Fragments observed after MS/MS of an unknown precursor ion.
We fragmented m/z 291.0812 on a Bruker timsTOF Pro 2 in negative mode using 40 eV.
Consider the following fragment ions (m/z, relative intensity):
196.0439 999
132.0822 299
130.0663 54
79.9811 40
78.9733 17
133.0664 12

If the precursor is [M-H]-, then M = 291.0812 + 1.0073 = 292.0885 Da.
48 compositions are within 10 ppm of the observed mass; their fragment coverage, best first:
C14H16N2O3S +1.1 ppm, 100%
C11H17FN2O4S -2.8 ppm, 100%
C8H17N6O2PS +4.6 ppm, 100%
C10H15F2N4O2P -5.5 ppm, 100%
Tied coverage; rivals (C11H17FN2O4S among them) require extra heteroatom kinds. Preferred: C14H16N2O3S, +1.1 ppm, RDBE 8.
Fragment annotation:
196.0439 C9H10NO2S-, loss of C5H5NO
79.9811 H2NO2S-, loss of C14H13NO
Fragmentation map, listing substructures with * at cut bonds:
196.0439 *NS(=O)(=O)c1ccc2c(c1)CCC2
79.9811 *NS(*)(=O)=O
Identified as O=S(=O)(NCCc1cnoc1)c1ccc2c(c1)CCC2 (molecular formula C14H16N2O3S).
